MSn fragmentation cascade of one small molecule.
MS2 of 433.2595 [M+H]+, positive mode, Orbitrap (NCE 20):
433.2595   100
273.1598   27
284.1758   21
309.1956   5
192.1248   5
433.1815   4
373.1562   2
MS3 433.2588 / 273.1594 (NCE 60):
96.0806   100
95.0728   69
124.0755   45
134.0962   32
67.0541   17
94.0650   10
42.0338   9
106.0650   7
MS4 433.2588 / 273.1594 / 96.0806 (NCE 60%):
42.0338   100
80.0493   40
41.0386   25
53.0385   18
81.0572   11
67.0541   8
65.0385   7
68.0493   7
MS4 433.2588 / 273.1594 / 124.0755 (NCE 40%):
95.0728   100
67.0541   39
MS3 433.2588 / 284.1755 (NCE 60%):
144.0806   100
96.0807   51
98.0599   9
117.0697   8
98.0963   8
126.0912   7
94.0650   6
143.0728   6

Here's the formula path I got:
C26H33N4O2+, minus C10H12N2 gives C16H21N2O2+, minus C10H11NO2 gives C6H10N+
C26H33N4O2+, minus C10H12N2 gives C16H21N2O2+, minus C9H11NO gives C7H10NO+
C26H33N4O2+, minus C9H11NO gives C17H22N3O+
FORMULA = C26H32N4O2
SMILES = Cc1cc(C)cc(NC(=O)CN2CCC(C(=O)NCCc3c[nH]c4ccccc34)CC2)c1
